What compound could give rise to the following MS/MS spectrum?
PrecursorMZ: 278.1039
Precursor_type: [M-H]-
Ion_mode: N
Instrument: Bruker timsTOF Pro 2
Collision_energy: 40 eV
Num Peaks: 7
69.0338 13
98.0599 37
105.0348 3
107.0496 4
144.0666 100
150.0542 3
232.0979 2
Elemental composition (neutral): C14H17NO5
Molecular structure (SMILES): C1(O)(C(=O)O)CCN(C(=O)Cc2ccc(O)cc2)CC1
